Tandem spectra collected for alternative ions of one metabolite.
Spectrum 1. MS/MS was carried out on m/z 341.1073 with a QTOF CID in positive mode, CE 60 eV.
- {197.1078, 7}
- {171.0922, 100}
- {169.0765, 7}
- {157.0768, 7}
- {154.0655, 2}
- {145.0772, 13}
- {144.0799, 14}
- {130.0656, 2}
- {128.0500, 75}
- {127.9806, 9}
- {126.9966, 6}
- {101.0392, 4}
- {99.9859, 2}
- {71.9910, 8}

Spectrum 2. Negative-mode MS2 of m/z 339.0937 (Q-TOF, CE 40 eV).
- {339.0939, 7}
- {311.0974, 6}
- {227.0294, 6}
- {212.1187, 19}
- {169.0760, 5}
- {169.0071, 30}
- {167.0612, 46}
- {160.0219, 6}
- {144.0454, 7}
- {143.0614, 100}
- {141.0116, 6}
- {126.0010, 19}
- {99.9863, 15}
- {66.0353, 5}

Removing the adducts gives 340.1000 from 341.1073 as [M+H]+, 340.1010 from 339.0937 as [M-H]-.
{"formula": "C17H16N4O2S", "fragments": "from the [M+H]+ precursor, 171.0922 C11H11N2+; 145.0772 C9H9N2+; 128.0500 C9H6N+; 127.9806 C4H2NO2S+; 71.9910 C2H2NS+", "smiles": "O=C(c1csc(=O)[nH]1)N1CCN(c2ccc3ccccc3n2)CC1"}
